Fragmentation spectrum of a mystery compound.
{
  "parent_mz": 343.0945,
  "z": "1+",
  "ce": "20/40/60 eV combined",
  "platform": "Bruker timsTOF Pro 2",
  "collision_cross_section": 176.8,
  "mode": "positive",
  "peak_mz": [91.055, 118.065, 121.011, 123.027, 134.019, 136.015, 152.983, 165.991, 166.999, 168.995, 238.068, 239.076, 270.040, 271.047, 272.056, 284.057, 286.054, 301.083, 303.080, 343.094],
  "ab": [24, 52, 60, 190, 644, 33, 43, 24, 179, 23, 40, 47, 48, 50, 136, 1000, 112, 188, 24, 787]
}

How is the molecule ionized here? [M+H]+
Formula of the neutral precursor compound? C18H18N2OS2
SMILES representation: CC(=O)NCCc1ccc(-c2csc(-c3ccc(C)cc3)n2)s1
